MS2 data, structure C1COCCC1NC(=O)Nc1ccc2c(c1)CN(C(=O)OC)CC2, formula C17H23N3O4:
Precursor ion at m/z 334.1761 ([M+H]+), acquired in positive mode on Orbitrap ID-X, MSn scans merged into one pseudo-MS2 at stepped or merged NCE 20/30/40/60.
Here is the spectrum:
- strong [> 30 %]: 102.0910
- medium [5–30 %]: 43.0177,55.0541,57.0697,67.0540,85.0645,149.1072,334.1766
